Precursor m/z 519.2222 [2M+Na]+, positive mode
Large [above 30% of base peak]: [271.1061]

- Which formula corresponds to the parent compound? C13H16N2O3
- Instrument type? Bruker timsTOF Pro 2
- Collision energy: 20 eV
- CCS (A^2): 213.4
